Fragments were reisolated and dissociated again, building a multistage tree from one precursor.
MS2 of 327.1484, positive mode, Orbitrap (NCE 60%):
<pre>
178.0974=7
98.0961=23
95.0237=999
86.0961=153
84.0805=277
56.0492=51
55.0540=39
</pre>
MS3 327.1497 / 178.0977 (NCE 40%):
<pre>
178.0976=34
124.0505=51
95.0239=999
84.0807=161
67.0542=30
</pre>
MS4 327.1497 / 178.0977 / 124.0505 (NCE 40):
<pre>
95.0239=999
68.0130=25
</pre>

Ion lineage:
C14H23N4O3S+, minus C5H11NO2S gives C9H12N3O+, minus C4H6 gives C5H6N3O+
ADDUCT	[M+H]+
FORMULA	C14H22N4O3S
SMILES	C1CCN(S(=O)(=O)C2CCN(C(=O)c3cn[nH]c3)CC2)CC1
